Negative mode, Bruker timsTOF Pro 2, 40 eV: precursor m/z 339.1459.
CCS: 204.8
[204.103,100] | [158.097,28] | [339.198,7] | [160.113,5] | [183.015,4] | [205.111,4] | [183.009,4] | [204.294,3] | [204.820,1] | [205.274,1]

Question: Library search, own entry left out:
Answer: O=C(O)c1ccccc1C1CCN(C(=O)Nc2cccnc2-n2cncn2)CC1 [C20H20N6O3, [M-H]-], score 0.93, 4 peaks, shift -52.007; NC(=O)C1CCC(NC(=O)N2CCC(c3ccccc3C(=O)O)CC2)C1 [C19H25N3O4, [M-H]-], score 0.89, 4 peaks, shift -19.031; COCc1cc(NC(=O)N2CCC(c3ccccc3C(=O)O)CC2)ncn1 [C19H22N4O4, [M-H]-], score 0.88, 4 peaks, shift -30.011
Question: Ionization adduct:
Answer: [M-H]-
Question: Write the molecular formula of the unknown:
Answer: C18H20N4O3
Question: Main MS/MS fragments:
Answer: 204.103 C12H14NO2-, 160.113 C11H14N-, 158.097 C11H12N-
Question: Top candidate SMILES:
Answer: n1ccc(NC(=O)N2CCC(c3ccccc3C(=O)O)CC2)c(C)n1
